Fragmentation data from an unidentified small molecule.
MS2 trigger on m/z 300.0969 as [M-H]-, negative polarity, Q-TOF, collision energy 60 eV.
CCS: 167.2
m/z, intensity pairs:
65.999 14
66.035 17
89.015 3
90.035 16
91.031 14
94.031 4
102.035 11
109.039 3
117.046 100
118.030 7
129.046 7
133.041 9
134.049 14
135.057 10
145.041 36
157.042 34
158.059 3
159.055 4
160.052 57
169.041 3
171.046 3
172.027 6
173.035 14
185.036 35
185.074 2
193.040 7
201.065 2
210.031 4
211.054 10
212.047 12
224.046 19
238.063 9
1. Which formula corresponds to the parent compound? C13H14F3N3O2
2. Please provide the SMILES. c1(C(=O)N2CCCC2C(F)(F)F)cc(=O)[nH]c(C2CC2)n1
